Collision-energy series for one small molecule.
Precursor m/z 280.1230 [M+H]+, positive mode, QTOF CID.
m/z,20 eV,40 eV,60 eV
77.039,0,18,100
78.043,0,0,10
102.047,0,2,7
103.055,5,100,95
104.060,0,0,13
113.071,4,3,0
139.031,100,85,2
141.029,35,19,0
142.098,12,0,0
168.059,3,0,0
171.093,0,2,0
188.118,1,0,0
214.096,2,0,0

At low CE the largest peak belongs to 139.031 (C8H8Cl+); by high CE, 77.039 (C6H5+) is largest.
fragments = 142.098 C6H12N3O+, 139.031 C8H8Cl+, 103.055 C8H7+, 77.039 C6H5+
formula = C14H18ClN3O
smiles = CCCc1noc(CNC(C)c2ccccc2Cl)n1
